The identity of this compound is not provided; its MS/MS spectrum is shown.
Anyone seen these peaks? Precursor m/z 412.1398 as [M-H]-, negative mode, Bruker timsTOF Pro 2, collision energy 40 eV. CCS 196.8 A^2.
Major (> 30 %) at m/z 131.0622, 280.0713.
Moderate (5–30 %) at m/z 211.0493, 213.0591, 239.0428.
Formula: C21H18F3N5O
Smiles: Cc1nn(-c2ccc(C(F)(F)F)cn2)c(C)c1CC(=O)Nc1cccc2[nH]ccc12
